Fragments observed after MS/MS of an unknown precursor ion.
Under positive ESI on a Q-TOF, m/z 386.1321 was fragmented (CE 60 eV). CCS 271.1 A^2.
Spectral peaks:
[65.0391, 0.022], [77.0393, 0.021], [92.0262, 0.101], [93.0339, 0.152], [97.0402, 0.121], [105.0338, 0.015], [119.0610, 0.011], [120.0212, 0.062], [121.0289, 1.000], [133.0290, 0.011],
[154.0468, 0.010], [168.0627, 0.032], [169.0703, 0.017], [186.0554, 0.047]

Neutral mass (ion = [M+H]+): 386.1321 - 1.0073 = 385.1248 Da.
My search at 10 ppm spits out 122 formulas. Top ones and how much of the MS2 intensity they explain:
C17H18F3N3O4 -0.3 ppm, 100%
C15H15N9O4 +0.3 ppm, 100%
C15H23N5O3S2 +1.5 ppm, 100%
C12H16FN9O5 -2.6 ppm, 100%
C20H17F2N3O3 +2.7 ppm, 100%
On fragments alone C20H17F2N3O3 and C15H15N9O4 are a draw. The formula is C20H17F2N3O3 (+2.7 ppm, RDBE 13).
The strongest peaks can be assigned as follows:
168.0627 C9H8F2N+, loss of C11H10N2O3
121.0289 C7H5O2+, loss of C13H13F2N3O
97.0402 C4H5N2O+, loss of C16H13F2NO2
93.0339 C6H5O+, loss of C14H13F2N3O2
Likely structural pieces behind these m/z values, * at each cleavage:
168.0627 *N1CCCc2c(F)ccc(F)c21
121.0289 *Oc1ccccc1C(*)=O
97.0402 *Cc1noc(C)n1
93.0339 *Oc1ccccc1*
Annotation: Cc1nc(COc2ccccc2C(=O)N2CCCc3c(F)ccc(F)c32)no1, C20H17F2N3O3
